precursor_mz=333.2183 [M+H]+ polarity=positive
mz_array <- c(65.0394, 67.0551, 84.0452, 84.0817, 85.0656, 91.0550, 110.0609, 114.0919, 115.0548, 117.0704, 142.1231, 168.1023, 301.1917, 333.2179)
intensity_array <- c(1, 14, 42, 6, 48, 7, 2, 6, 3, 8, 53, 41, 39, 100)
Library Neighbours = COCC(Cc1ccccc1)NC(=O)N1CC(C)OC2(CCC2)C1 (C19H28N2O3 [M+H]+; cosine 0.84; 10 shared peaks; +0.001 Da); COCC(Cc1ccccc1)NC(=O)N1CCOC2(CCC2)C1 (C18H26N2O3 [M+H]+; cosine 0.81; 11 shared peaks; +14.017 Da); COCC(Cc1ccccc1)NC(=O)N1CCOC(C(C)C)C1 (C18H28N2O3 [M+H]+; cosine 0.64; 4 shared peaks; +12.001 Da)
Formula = C19H28N2O3
Precursor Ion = C19H29N2O3+
Fragments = 301.1917 C18H25N2O2+, 168.1023 C9H14NO2+, 142.1231 C8H16NO+, 117.0704 C9H9+, 91.0550 C7H7+, 85.0656 C5H9O+, 84.0452 C4H6NO+, 67.0551 C5H7+
Smiles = COCC(Cc1ccccc1)NC(=O)N1CC2(CCC2)OCC1C
Instrument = Bruker timsTOF Pro 2
Collision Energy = stepped 20/40/60 eV
Ccs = 177.3
